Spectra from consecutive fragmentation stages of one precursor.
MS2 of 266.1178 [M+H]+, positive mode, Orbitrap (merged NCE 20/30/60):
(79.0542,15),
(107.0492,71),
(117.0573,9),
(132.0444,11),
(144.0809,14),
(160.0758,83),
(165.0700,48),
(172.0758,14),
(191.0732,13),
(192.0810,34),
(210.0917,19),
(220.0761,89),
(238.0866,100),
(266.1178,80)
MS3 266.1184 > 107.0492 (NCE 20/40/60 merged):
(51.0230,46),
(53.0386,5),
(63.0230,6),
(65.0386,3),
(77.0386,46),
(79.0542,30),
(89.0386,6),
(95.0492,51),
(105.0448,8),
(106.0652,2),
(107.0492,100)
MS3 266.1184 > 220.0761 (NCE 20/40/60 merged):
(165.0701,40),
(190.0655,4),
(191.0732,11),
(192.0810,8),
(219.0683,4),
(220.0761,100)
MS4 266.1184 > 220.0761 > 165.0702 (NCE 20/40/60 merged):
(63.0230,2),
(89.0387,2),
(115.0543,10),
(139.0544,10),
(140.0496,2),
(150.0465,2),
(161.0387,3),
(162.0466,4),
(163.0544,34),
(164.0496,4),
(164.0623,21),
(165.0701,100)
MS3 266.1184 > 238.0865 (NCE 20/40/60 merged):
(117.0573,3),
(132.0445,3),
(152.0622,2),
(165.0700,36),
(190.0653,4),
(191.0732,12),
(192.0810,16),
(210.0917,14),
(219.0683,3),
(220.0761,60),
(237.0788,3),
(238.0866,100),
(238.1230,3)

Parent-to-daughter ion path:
C17H16NO2+ -(C10H9NO)-> C7H7O+
C17H16NO2+ -(C2H6O)-> C15H10NO+ -(C2HNO)-> C13H9+
C17H16NO2+ -(C2H4)-> C15H12NO2+
What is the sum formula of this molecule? C17H15NO2. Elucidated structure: CCOc1ccccc1C=C1C(=O)Nc2ccccc21.
